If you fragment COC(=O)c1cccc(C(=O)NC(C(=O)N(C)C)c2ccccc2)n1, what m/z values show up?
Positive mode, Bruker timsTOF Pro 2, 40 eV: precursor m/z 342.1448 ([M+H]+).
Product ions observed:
{269.0929: 9, 209.0717: 3, 164.0351: 18, 136.0403: 100, 134.0974: 11, 122.0245: 3, 92.0501: 3}
